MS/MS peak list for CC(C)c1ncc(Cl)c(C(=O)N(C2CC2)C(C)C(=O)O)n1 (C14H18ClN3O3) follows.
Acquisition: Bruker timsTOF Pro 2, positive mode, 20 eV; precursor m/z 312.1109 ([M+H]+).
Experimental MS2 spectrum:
• 84.082  31.5% C5H10N+
• 112.991  4.5% C4H2ClN2+
• 155.038  28.8% C7H8ClN2+
• 171.069  2.5%
• 183.033  3.9% C8H8ClN2O+
• 185.085  39.1%
• 197.085  4.8%
• 226.076  2.6% C10H13ClN3O+
• 238.111  79.3% C12H17ClN3+
• 240.127  4.6% C12H19ClN3+
• 266.106  100.0% C13H17ClN3O+
• 284.117  38.7% C13H19ClN3O2+
• 294.101  6.2% C14H17ClN3O2+
• 312.112  24.8% C14H19ClN3O3+
Collision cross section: 164.6
